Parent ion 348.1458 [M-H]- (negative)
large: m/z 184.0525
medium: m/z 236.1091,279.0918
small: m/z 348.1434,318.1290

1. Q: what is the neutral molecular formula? C19H19N5O2
2. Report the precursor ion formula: C19H18N5O2-
3. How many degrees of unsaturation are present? 13
4. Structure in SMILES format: O=C(Nc1ccc(-c2cc[nH]n2)cc1)c1cc(N2CCOCC2)ccn1
5. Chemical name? 4-(morpholin-4-yl)-N-[4-(1H-pyrazol-3-yl)phenyl]pyridine-2-carboxamide
6. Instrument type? Bruker timsTOF Pro 2
7. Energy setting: 40 eV
8. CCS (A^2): 197.1
